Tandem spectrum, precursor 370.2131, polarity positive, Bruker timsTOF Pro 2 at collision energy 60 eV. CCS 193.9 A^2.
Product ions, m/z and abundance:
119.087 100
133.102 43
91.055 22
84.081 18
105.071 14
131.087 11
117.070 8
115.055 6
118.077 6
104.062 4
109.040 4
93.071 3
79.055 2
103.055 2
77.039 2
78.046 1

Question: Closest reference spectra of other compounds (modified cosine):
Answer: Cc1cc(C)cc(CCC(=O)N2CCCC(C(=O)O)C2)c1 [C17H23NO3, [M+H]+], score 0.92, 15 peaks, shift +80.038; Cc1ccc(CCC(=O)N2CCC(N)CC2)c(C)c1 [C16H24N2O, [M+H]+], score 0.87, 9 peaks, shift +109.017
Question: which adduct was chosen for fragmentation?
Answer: [M+H]+
Question: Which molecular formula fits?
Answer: C21H27N3O3
Question: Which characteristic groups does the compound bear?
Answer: carboxylic acid, amide, benzene ring, piperidine, pyrazole
Question: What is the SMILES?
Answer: Cc1cc(C)cc(CCC(=O)N2CCC(n3ncc(C(=O)O)c3C)CC2)c1
